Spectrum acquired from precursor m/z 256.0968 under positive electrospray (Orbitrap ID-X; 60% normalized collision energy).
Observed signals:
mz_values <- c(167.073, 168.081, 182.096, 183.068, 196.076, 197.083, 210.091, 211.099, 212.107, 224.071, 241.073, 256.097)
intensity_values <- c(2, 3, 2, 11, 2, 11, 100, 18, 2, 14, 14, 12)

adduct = [M+H]+
neutral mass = 255.0895
formula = C15H13NO3
class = 1-benzopyrans
smiles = CC(C(=O)O)c1ccc2c(c1)Cc1cccnc1O2
name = pranoprofen
